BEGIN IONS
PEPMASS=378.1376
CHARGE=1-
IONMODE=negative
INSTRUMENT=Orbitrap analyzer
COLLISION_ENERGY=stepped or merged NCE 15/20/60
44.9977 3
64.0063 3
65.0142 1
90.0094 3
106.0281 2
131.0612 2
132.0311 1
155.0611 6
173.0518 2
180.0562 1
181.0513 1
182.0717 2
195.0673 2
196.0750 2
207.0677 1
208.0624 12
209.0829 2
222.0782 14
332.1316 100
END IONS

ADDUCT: [M+HCOO]-
NEUTRAL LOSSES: CH2O2 (formic acid from the adduct) to 332.1316
FORMULA: C19H16FN5
GROUPS: aniline nitrogen, benzene ring, pyrazole, pyrimidine, aryl fluoride
SMILES: c12cnn(-c3ccccc3C)c1ncnc2NCc1ccc(F)cc1
